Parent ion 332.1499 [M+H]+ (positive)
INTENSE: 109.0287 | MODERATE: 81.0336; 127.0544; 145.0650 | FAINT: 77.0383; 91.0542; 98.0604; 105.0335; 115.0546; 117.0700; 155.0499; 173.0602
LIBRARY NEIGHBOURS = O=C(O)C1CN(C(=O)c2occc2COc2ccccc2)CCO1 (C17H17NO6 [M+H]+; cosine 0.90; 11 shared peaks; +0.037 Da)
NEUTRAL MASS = 331.1420
FORMULA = C18H21NO5
FRAGMENTS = 145.0650 C10H9O+; 127.0544 C10H7+; 109.0287 C6H5O2+; 98.0604 C5H8NO+; 81.0336 C5H5O+
SMILES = O(C)CC1CN(C(=O)c2occc2COc2ccccc2)CCO1
NAME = 2-(methoxymethyl)-4-[3-(phenoxymethyl)furan-2-carbonyl]morpholine
INSTRUMENT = Bruker timsTOF Pro 2
COLLISION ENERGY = 60 eV
CCS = 178.2
